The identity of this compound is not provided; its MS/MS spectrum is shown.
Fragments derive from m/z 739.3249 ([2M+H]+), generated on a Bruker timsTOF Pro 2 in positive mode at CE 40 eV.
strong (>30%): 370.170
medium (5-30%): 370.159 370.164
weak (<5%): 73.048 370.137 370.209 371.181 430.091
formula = C19H20FN5O2
rdbe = 12
smiles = O=C1CC(C(=O)NC2CCCN(c3cccnn3)C2)c2ccc(F)cc2N1
